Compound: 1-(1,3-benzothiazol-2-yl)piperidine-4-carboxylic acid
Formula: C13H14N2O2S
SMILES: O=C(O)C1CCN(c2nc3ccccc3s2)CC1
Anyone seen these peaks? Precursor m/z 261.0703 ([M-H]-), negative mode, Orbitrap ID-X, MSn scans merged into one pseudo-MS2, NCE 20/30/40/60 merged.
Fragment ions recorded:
261.0694;744,
217.0798;999,
188.0534;20,
149.0176;301,
148.0097;370,
134.0067;206,
124.0225;23,
123.0146;208,
57.9754;104
